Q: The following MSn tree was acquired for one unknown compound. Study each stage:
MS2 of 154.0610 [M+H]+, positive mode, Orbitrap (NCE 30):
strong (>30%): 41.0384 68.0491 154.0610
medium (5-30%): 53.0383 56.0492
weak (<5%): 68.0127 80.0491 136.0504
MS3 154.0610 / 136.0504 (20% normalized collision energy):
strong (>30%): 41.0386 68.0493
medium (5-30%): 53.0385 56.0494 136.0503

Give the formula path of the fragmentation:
C6H8N3O2+, minus H2O gives C6H6N3O+
1. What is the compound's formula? C6H7N3O2
2. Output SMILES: c1c(C(=O)O)nnn1CC=C
